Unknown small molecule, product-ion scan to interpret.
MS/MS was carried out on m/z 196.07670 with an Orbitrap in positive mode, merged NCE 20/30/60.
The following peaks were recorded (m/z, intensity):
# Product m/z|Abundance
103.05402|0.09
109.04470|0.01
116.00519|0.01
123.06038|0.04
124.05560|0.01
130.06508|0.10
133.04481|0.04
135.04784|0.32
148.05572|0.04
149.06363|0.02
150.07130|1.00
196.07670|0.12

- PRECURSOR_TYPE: [M+H]+
- exact_mass_neutral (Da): 195.0696
- What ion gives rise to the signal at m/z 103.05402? C8H7+
- What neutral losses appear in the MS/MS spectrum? CH2O2 (formic acid (or H2O + CO)) to 150.07130
- Elemental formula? C10H10FNO2
- Functional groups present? carboxylic acid; aniline nitrogen; benzene ring; aryl fluoride
- Canonical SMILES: O=C(O)C1CCNc2cc(F)ccc21
